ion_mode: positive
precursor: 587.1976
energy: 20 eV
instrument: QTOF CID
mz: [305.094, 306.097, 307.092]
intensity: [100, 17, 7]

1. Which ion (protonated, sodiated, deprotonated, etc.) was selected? [2M+Na]+
2. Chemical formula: C13H18N2O3S
3. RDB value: 6
